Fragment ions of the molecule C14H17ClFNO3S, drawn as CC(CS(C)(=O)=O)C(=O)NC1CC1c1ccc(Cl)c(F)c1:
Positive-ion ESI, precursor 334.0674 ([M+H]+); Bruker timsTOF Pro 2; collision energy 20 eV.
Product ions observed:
```text
69.034  7 "C4H5O+";
131.017  9;
134.053  3 "C9H7F+";
143.006  6 "C7H5ClF+";
149.027  79 "C5H9O3S+";
169.022  58 "C9H7ClF+";
186.049  100 "C9H10ClFN+";
227.082  2;
254.075  15 "C13H14ClFNO+";
334.068  6 "C14H18ClFNO3S+"
```
CCS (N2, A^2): 180.9
